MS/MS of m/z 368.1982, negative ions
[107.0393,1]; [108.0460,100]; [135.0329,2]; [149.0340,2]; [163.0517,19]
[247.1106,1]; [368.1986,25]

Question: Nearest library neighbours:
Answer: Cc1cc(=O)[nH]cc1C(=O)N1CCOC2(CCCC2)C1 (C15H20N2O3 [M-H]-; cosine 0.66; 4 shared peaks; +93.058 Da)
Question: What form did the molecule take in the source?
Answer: [M-H]-
Question: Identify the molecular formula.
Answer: C21H27N3O3
Question: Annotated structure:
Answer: Cc1cc(=O)[nH]cc1C(=O)NCC1(NC(C)c2ccccc2)CCOCC1
Question: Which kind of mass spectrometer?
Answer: Bruker timsTOF Pro 2
Question: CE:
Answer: 40 eV
Question: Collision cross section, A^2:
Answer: 199.3
